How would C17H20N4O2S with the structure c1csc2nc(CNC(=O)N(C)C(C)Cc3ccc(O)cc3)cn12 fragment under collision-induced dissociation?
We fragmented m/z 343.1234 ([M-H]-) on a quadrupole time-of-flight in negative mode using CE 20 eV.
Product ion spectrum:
m/z (Th)	Relative intensity	assignment
343.1234	100	C17H19N4O2S-
209.0511	60	C8H9N4OS-
164.1084	33	C10H14NO-
133.0662	30	C9H9O-
152.0290	18	C6H6N3S-
CCS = 180.3
